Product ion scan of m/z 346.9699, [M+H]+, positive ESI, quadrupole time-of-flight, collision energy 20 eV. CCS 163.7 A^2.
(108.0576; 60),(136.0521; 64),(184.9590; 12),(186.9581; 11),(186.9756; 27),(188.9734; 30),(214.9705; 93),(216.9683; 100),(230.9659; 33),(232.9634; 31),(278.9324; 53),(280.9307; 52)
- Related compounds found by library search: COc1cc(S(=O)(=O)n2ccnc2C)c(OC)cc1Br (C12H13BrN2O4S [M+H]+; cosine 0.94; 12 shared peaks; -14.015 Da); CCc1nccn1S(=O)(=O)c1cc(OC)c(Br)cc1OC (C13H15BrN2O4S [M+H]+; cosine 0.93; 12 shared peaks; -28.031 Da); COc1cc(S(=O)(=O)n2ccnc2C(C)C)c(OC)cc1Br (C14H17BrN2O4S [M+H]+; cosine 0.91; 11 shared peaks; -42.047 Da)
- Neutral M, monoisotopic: 345.9623
- What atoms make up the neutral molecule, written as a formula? C11H11BrN2O4S
- Annotate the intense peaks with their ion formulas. 278.9324 C8H8BrO4S+, 214.9705 C8H8BrO2+, 186.9756 C7H8BrO+, 136.0521 C8H8O2+, 108.0576 C7H8O+
- Functional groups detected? methoxy, benzene ring, pyrazole, aryl bromide
- Please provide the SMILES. COc1cc(S(=O)(=O)n2cccn2)c(OC)cc1Br
